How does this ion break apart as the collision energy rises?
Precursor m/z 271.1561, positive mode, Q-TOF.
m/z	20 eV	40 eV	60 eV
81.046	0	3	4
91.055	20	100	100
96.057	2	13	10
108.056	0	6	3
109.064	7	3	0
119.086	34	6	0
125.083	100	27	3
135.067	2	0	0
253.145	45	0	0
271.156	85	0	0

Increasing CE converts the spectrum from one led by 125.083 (C5H9N4+) to one led by 91.055 (C7H7+).
{"adduct": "[M+H]+", "formula": "C15H18N4O", "smiles": "CCC(C(=O)NCc1nccc(N)n1)c1ccccc1"}
